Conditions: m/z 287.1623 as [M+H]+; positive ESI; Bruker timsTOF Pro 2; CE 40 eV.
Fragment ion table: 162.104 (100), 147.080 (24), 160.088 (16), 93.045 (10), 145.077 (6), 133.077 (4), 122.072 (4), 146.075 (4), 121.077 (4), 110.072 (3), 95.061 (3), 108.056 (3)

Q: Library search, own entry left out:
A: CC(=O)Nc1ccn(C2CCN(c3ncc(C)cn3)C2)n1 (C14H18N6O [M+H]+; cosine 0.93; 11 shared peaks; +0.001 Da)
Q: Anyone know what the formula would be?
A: C14H18N6O
Q: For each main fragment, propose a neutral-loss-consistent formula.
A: 162.104 C9H12N3+, 160.088 C9H10N3+, 145.077 C9H9N2+, 133.077 C8H9N2+, 93.045 C5H5N2+
Q: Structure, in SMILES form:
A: CC(=O)Nc1ccn(C2CCN(c3nccc(C)n3)C2)n1
Q: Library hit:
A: N-{1-[1-(4-methylpyrimidin-2-yl)pyrrolidin-3-yl]-1H-pyrazol-3-yl}acetamide
